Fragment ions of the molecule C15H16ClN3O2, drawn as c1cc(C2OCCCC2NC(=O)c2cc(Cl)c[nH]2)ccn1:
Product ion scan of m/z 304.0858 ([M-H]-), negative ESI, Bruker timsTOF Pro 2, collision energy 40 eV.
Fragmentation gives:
{"mz": [78.0350, 99.9965, 124.9915, 143.0023, 195.0330], "ab": [7, 60, 12, 100, 3]}
